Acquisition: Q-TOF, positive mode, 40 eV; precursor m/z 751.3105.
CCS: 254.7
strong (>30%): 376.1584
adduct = [2M+H]+
formula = C18H19F2N5O2
